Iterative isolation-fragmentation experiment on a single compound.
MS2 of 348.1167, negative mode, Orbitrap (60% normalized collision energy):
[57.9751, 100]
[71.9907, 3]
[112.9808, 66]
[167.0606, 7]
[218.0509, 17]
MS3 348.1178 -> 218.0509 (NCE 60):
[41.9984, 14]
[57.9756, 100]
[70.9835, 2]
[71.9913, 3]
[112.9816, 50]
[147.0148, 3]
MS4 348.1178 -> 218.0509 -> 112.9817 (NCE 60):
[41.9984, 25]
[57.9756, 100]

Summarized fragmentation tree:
C20H18N3OS- -(C9H8N)-> C11H10N2OS- -(C8H9)-> C3HN2OS-
adduct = [M-H]-
formula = C20H19N3OS
smiles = CC(c1ccccc1)N1C(=O)C(Cc2c[nH]c3ccccc23)NC1=S
